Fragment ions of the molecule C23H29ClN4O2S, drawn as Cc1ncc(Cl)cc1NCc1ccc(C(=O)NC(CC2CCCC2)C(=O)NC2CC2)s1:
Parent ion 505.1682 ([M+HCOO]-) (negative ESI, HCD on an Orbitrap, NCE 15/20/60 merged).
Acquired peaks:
459.1604 100 C23H28ClN4O2S-
221.1281 88
141.0217 79
138.0427 55
41.9980 20 CNO-
108.0812 8 C7H10N-
82.9954 7
237.0242 7
305.1313 5
222.0949 3 C12H16NOS-
138.0916 2
